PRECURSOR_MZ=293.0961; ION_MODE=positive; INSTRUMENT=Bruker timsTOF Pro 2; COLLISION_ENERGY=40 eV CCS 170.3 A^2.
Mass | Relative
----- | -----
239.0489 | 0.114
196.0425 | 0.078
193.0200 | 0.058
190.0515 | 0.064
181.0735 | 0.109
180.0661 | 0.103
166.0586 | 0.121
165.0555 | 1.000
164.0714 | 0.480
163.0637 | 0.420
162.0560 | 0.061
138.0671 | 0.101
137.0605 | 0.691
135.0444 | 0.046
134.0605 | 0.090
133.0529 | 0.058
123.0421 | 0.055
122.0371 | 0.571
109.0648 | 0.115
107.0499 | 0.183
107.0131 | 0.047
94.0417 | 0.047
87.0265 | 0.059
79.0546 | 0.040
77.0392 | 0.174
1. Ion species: [M+H]+
2. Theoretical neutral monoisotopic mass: 292.0882
3. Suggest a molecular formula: C14H16N2O3S
4. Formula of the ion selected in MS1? C14H17N2O3S+
5. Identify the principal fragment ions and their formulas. 137.0605 C8H9O2+; 122.0371 C7H6O2+; 109.0648 C7H9O+; 107.0499 C7H7O+; 77.0392 C6H5+
6. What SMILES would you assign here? O(C)c1cc(OC)cc(-c2nnc(SC3CCC3)o2)c1
